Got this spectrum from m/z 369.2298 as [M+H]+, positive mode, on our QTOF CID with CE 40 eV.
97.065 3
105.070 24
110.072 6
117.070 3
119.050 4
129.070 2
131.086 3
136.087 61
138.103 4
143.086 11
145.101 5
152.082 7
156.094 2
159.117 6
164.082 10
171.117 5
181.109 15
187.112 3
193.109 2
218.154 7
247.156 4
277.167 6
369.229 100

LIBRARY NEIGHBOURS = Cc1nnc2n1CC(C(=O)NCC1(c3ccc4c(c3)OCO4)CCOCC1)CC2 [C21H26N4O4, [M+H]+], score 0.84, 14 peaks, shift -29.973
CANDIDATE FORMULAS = C16H31F3N4S (+1.0 ppm), C21H28N4O2 (+3.5 ppm), C16H29ClN8 (+5.8 ppm), C15H33FN4O3S (-8.7 ppm), C14H33FN6S2 (+9.0 ppm); 38 CHNOPSFCl formulas within 10 ppm
FORMULA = C21H28N4O2
FRAGMENTS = 181.109 C8H13N4O+, 164.082 C8H10N3O+, 143.086 C11H11+, 136.087 C7H10N3+, 105.070 C8H9+
SMILES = Cc1ccccc1C1(CNC(=O)C2CCc3nnc(C)n3C2)CCOCC1
NAME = 3-methyl-N-{[4-(2-methylphenyl)oxan-4-yl]methyl}-5H,6H,7H,8H-[1,2,4]triazolo[4,3-a]pyridine-6-carboxamide
